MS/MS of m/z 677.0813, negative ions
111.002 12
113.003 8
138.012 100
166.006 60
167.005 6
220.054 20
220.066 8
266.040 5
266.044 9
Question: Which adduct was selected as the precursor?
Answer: [2M-H]-
Question: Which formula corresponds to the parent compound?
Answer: C14H14ClN3O3S
Question: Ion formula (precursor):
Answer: C28H27Cl2N6O6S2-
Question: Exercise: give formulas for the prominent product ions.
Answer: 166.006 C8H5ClNO-, 138.012 C7H5ClN-, 111.002 C4H3N2S-
Question: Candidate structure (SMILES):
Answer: CCc1nnsc1C(=O)N(CC(=O)O)Cc1ccc(Cl)cc1
Question: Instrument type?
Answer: Bruker timsTOF Pro 2
Question: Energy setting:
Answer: 60 eV
Question: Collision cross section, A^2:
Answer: 249.4
